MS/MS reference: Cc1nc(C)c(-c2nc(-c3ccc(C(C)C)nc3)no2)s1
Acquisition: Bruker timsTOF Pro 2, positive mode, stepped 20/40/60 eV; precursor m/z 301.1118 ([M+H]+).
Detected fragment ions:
(112.022, 3) C5H6NS+; (120.032, 2); (131.061, 4); (132.068, 3); (140.017, 3); (147.056, 38); (147.093, 5); (148.064, 23); (162.103, 2) C9H12N3+; (163.087, 44); (285.081, 14) C14H13N4OS+; (301.113, 100) C15H17N4OS+
CCS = 176.5
